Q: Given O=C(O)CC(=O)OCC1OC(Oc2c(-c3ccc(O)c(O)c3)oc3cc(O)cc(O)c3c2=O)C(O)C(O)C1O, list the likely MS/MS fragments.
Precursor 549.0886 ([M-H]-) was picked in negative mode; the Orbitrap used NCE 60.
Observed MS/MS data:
m/z, rel_int, Annotation
301.0339, 5, C15H9O7-
300.0258, 53, C15H8O7-
272.0311, 3, C14H8O6-
271.0234, 100, C14H7O6-
255.0286, 50, C14H7O5-
254.0209, 4, C14H6O5-
245.0444, 2, 
243.0288, 15, 
227.0341, 4, 
226.0265, 2, 
178.9982, 5, 
163.0034, 5, C8H3O4-
151.0033, 18, C7H3O4-
121.0293, 3, 
107.0135, 4, C6H3O2-
